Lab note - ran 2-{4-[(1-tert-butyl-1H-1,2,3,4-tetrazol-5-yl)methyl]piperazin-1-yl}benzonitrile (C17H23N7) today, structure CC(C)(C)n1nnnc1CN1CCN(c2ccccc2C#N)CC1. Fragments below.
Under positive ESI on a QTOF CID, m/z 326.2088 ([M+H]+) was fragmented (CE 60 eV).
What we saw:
mzs <- c(98.085, 102.035, 116.051, 117.058, 128.050, 129.046, 130.066, 132.082, 142.053, 143.061, 145.077, 156.066, 157.077, 169.077, 170.073, 172.089, 184.088, 185.096, 200.119)
intensities <- c(3, 17, 5, 4, 4, 100, 17, 4, 8, 4, 12, 13, 80, 4, 20, 4, 11, 37, 5)
assignment <- c("C5H10N2+", "C7H4N+", "C8H6N+", "C8H7N+", "C9H6N+", "C8H5N2+", "C9H8N+", "C9H10N+", "C9H6N2+", "C9H7N2+", "C9H9N2+", NA, "C10H9N2+", "C11H9N2+", "C10H8N3+", "C10H10N3+", "C11H10N3+", "C11H11N3+", "C12H14N3+")
